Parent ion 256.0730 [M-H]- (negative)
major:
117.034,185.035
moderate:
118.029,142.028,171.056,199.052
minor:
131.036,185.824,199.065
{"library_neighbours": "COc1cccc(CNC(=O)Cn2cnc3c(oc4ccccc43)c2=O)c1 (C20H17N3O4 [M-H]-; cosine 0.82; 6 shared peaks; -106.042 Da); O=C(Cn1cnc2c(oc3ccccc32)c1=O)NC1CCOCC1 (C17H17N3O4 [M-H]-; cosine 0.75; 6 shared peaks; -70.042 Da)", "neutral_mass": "257.0800", "candidate_formulas": "C13H11N3O3 (+0.9 ppm), C11H13F2N3S (+1.8 ppm), C6H17ClN5O2P (-2.2 ppm); 22 CHNOPSFCl formulas within 10 ppm", "formula": "C13H11N3O3", "precursor_ion": "C13H10N3O3-", "groups": "amide, benzene ring, furan, pyrimidine", "smiles": "CNC(=O)Cn1cnc2c(oc3ccccc32)c1=O", "name": "N-methyl-2-{6-oxo-8-oxa-3,5-diazatricyclo[7.4.0.0,2,7]trideca-1(9),2(7),3,10,12-pentaen-5-yl}acetamide", "instrument": "Bruker timsTOF Pro 2", "collision_energy": "40 eV", "ccs": "155.5"}
